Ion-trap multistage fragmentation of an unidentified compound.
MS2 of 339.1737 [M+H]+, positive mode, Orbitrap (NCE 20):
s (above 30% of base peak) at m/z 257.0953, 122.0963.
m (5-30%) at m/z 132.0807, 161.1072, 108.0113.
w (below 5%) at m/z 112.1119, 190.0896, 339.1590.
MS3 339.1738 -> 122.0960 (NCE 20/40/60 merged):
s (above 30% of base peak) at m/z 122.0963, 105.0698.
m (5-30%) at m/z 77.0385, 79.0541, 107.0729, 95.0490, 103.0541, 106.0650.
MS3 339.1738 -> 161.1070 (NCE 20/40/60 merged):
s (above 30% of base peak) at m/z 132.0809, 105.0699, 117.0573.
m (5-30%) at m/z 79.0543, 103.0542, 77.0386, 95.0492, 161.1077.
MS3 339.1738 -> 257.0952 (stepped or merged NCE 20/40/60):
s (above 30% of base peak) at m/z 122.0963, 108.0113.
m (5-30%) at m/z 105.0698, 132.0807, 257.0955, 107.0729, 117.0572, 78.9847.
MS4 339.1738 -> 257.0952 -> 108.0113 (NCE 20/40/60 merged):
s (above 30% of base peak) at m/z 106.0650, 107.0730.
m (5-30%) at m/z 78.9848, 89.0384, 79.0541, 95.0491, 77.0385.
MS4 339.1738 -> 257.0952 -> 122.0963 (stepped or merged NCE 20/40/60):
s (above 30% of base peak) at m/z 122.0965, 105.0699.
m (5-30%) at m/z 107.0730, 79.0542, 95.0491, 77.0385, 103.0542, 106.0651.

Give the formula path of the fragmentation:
C17H27N2O3S+ -(C9H15NO3S)-> C8H12N+
C17H27N2O3S+ -(C7H14O3S)-> C10H13N2+
C17H27N2O3S+ -(C6H10)-> C11H17N2O3S+ -(C9H11NO)-> C2H6NO2S+
C17H27N2O3S+ -(C6H10)-> C11H17N2O3S+ -(C3H5NO3S)-> C8H12N+
1. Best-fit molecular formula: C17H26N2O3S
2. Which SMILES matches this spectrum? Cc1ccc(C)c(NC(=O)CN(C2CCCCC2)S(C)(=O)=O)c1
